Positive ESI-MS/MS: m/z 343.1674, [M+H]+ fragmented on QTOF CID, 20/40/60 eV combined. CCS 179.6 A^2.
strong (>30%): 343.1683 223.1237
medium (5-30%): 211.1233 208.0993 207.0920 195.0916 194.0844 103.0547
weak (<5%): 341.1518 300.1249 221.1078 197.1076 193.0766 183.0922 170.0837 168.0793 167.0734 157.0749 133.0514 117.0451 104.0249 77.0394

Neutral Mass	342.1593
Formula	C20H18N6
Smiles	N#Cc1nccc(N2CCC(c3nccc(-c4ccccc4)n3)CC2)n1
